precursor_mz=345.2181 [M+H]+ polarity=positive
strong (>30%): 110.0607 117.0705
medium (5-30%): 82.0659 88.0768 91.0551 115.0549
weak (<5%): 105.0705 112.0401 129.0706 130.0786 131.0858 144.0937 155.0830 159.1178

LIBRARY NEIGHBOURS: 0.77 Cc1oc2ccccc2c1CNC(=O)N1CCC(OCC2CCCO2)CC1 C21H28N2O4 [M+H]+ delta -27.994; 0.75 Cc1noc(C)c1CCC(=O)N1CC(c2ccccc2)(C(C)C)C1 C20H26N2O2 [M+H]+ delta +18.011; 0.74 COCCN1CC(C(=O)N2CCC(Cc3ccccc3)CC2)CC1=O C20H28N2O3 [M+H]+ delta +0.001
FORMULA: C20H28N2O3
FRAGMENTS: 117.0705 C9H9+; 115.0549 C9H7+; 110.0607 C6H8NO+
GROUPS: amide, lactam, methoxy, benzene ring
SMILES: COCCN1CC(C(=O)NCC2(C)CCCc3ccccc32)CC1=O
INSTRUMENT: Bruker timsTOF Pro 2
COLLISION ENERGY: 60 eV
CCS: 182.3
